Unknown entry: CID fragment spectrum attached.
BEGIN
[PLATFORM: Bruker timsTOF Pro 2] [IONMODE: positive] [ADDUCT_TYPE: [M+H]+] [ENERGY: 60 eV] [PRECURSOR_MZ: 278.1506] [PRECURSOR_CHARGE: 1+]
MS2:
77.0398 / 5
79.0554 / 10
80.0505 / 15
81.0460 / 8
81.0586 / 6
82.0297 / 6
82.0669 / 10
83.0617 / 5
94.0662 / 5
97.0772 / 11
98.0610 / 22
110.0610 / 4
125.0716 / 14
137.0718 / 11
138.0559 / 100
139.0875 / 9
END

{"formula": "C14H19N3O3", "smiles": "CC(C)c1cc(C(=O)N2CCN3C(=O)CCC3C2)no1", "name": "2-[5-(propan-2-yl)-1,2-oxazole-3-carbonyl]-octahydropyrrolo[1,2-a]pyrazin-6-one"}
